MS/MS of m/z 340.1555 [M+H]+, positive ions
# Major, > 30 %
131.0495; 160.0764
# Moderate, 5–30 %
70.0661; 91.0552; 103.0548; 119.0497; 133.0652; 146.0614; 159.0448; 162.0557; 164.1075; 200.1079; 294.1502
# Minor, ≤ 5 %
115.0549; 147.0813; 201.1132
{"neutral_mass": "339.1471", "formula": "C20H21NO4", "fragments": "294.1502 C19H20NO2+, 160.0764 C10H10NO+, 131.0495 C9H7O+, 119.0497 C8H7O+, 103.0548 C8H7+", "groups": "carboxylic acid, amide, benzene ring, pyrrolidine", "smiles": "O=C(O)c1ccccc1CCC(=O)N1CCC(Oc2ccccc2)C1", "name": "2-{3-oxo-3-[(3R)-3-phenoxypyrrolidin-1-yl]propyl}benzoic acid", "instrument": "Bruker timsTOF Pro 2", "collision_energy": "40 eV", "ccs": "258.2"}
